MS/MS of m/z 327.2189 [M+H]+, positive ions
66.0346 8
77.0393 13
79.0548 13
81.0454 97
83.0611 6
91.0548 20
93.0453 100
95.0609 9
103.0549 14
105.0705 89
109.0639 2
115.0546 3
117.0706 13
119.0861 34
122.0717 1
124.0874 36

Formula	C19H26N4O
Smiles	Cc1cccc(C(NC(=O)N(C)Cc2cnccn2)C(C)(C)C)c1
Instrument	Bruker timsTOF Pro 2
Collision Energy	60 eV
Ccs	183.4
